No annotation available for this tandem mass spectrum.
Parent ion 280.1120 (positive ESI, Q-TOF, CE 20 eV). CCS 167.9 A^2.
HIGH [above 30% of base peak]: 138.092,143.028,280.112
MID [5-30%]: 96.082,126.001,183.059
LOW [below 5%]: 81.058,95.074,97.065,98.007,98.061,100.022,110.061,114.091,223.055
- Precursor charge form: [M+H]+
- Neutral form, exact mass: 279.1041
- Give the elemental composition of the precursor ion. C13H18N3O2S+
- For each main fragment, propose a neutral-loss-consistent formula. 183.059 C8H11N2OS+, 143.028 C5H7N2OS+, 138.092 C8H12NO+, 126.001 C5H4NOS+, 96.082 C6H10N+
- m/z 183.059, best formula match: C8H11N2OS+
- Fragment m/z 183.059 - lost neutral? C5H7NO
- Anyone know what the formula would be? C13H17N3O2S
- In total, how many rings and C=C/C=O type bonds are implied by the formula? 7
- Does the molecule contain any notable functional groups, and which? amide, thiazole
- Output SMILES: o1nc(C)c(C(CC)NC(=O)c2cnc(C)s2)c1C
- Name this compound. N-[1-(3,5-dimethyl-1,2-oxazol-4-yl)propyl]-2-methyl-1,3-thiazole-5-carboxamide
